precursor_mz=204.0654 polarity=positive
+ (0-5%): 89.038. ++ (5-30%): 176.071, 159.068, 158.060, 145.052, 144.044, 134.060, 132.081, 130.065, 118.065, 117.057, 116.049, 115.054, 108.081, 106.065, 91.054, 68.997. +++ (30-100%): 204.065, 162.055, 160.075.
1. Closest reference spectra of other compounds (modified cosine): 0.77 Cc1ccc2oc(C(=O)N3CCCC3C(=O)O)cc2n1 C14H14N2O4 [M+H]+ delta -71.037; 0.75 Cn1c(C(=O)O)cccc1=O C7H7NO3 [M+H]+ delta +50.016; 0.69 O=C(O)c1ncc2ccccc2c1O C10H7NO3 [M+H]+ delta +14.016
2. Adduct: [M+H]+
3. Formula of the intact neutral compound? C11H9NO3
4. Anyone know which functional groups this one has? carboxylic acid; benzene ring; pyridine
5. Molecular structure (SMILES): Cn1c(C(=O)O)cc(=O)c2ccccc21
6. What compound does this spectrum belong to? 1-Methyl-4-oxo-1,4-dihydroquinoline-2-carboxylic acid
7. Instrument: Orbitrap ID-X
8. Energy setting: NCE 45
